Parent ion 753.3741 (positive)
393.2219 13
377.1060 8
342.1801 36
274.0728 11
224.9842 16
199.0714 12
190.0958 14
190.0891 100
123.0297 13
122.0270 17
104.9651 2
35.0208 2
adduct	[2M+H]+
formula	C20H28N2O3S
groups	sulfone; urea; benzene ring
name	5,5-dioxo-N-{6,7,8,9-tetrahydro-5H-benzo[7]annulen-7-yl}-5lambda6-thia-8-azaspiro[3.6]decane-8-carboxamide
smiles	C1CC(NC(=O)N2CCC3(CCC3)S(=O)(=O)CC2)CCc2ccccc21
instrument	Bruker timsTOF Pro 2
collision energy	60 eV
ccs	263.0
